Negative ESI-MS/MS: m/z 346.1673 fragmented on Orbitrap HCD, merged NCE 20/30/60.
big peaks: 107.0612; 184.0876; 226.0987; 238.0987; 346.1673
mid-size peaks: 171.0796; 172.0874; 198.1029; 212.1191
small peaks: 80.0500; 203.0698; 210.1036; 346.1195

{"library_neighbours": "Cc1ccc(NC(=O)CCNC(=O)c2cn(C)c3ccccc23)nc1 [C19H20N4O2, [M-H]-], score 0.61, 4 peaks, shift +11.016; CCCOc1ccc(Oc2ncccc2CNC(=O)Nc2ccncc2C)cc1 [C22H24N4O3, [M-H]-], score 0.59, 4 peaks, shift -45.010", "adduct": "[M-H]-", "formula": "C20H21N5O", "smiles": "c1ccc(-c2nnc3n2CC(C(=O)Nc2cc(C)ccn2)CC3)cc1C"}
